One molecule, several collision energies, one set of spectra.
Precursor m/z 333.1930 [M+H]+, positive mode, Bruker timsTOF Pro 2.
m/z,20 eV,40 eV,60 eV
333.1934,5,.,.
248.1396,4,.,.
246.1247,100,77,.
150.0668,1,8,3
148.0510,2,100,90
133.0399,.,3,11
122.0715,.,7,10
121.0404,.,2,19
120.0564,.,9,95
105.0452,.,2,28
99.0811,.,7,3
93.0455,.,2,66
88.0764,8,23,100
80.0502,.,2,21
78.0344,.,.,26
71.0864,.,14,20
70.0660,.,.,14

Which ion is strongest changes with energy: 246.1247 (C13H16N3O2+) at the low end, 88.0764 (C4H10NO+) at the high end.
{"formula": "C17H24N4O3", "smiles": "CCC(C)Cc1nc(-c2cc(CN3CCOCC3)c[nH]c2=O)no1"}
